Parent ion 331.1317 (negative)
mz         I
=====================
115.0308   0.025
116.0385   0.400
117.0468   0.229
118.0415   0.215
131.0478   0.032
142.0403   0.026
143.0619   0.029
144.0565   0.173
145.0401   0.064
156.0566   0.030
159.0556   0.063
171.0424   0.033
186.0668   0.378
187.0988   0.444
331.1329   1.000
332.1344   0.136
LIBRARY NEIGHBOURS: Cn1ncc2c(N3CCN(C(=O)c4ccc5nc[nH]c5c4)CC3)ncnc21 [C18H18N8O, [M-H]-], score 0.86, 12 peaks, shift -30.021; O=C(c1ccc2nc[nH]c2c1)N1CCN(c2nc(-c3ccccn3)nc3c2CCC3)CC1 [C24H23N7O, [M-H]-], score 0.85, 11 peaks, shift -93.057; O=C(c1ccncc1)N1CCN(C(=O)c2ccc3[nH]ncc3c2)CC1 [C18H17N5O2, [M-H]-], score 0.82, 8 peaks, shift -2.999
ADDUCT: [M-H]-
CANDIDATE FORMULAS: C15H25O6P (+0.3 ppm), C18H16N6O (+1.3 ppm), C17H26ClFOS (+3.9 ppm); 59 CHNOPSFCl formulas within 10 ppm
FORMULA: C18H16N6O
PRECURSOR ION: C18H15N6O-
FRAGMENTS: 187.0988 C10H11N4-, 186.0668 C10H8N3O-, 159.0556 C9H7N2O-, 145.0401 C8H5N2O-, 144.0565 C8H6N3-, 118.0415 C6H4N3-, 117.0468 C7H5N2-, 116.0385 C7H4N2-
SMILES: N#Cc1ccc(N2CCN(C(=O)c3ccc4[nH]cnc4c3)CC2)nc1
NAME: 6-[4-(1H-1,3-benzodiazole-5-carbonyl)piperazin-1-yl]pyridine-3-carbonitrile
INSTRUMENT: Bruker timsTOF Pro 2
COLLISION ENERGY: 40 eV
CCS: 188.0
